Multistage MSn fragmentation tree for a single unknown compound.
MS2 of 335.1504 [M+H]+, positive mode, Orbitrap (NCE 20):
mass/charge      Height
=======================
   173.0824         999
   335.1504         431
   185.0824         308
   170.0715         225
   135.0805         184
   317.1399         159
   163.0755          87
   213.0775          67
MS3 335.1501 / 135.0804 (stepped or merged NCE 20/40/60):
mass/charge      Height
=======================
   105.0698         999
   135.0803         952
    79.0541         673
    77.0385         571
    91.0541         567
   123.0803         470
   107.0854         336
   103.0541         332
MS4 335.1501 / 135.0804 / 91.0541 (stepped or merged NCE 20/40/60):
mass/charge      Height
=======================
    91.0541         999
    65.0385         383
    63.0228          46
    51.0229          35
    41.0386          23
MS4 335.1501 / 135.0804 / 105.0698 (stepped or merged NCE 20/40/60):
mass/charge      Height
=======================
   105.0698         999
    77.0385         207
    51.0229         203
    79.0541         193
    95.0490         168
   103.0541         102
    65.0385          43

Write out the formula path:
C19H19N4O2+, minus C10H8N4O gives C9H11O+, minus C2H4O gives C7H7+
C19H19N4O2+, minus C10H8N4O gives C9H11O+, minus CH2O gives C8H9+
Give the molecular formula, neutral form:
C19H18N4O2
Top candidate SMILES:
c1c(C)cc(OCC(=O)NN=Cc2cnc3ccccc3n2)cc1C
